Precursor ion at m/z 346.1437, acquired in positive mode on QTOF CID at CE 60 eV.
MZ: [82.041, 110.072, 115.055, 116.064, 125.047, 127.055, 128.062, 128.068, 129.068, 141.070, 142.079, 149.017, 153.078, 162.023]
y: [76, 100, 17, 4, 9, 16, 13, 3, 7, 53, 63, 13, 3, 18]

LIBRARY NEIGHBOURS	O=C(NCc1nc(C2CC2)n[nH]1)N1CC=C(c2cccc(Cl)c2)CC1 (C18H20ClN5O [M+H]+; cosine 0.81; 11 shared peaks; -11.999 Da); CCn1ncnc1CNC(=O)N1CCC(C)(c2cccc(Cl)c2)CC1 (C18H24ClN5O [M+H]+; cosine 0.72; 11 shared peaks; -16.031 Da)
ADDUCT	[M+H]+
CANDIDATE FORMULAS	C14H21ClFN5O2 (-1.0 ppm), C17H20ClN5O (+2.3 ppm), C15H25ClN3O2P (-2.5 ppm); 63 CHNOPSFCl formulas within 10 ppm
FORMULA	C17H20ClN5O
SMILES	C1CN(C(=O)NCc2ncnn2CC)CC=C1c1cccc(Cl)c1
NAME	4-(3-chlorophenyl)-N-[(1-ethyl-1H-1,2,4-triazol-5-yl)methyl]-1,2,3,6-tetrahydropyridine-1-carboxamide
